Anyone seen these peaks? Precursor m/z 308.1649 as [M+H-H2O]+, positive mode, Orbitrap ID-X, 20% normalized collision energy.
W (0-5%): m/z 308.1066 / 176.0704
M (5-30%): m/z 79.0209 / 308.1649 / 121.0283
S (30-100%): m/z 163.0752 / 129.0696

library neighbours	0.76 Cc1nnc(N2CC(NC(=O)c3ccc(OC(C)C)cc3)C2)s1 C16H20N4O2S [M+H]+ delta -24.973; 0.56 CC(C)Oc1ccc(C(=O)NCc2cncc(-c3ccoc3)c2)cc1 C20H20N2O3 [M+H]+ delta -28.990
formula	C20H23NO3
fragments	163.0752 C10H11O2+, 129.0696 C10H9+, 121.0283 C7H5O2+
smiles	CC(C)Oc1ccc(C(=O)NCC2(O)Cc3ccccc3C2)cc1
